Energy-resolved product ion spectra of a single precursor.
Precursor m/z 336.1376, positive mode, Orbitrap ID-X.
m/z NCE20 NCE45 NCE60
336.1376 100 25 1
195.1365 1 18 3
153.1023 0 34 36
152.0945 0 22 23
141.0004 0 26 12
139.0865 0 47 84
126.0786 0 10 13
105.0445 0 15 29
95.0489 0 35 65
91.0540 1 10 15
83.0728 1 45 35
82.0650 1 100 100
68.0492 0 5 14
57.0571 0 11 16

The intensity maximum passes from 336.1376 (C16H22N3O3S+) at low energy to 82.0650 (C5H8N+) at high energy.
Precursor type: [M+H]+
Assigned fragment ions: 195.1365 C10H17N3O+; 153.1023 C8H13N2O+; 152.0945 C8H12N2O+; 141.0004 C6H5O2S+; 139.0865 C7H11N2O+; 126.0786 C6H10N2O+; 105.0445 C6H5N2+; 83.0728 C5H9N+
What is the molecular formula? C16H21N3O3S
Translate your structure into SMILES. CC(C)c1nnc(C2CCN(S(=O)(=O)c3ccccc3)CC2)o1
